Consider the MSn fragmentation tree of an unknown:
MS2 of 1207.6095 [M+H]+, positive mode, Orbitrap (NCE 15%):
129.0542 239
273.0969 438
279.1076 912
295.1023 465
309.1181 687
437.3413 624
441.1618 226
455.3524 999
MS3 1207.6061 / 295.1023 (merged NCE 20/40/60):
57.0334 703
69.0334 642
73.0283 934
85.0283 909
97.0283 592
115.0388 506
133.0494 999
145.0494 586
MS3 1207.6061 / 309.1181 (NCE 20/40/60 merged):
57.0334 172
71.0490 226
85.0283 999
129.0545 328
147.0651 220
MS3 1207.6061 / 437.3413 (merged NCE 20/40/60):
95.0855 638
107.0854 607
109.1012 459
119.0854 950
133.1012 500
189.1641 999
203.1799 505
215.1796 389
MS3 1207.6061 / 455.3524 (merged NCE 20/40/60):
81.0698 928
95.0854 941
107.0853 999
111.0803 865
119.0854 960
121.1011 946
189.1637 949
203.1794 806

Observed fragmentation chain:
C58H95O26+, minus C47H76O17 gives C11H19O9+
C58H95O26+, minus C46H74O17 gives C12H21O9+
1. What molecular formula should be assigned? C58H94O26
2. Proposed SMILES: CC1OC(OC2C(OC3CCC4(C)C(CCC5(C)C4CC=C4C6CC(C)(C)CCC6(C(=O)OC6OC(CO)C(OC7OC(CO)C(O)C(O)C7O)C(O)C6O)CCC45C)C3(C)CO)OCC(O)C2OC2OCC(O)C(O)C2O)C(O)C(O)C1O
3. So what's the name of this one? Fulvotomentoside A
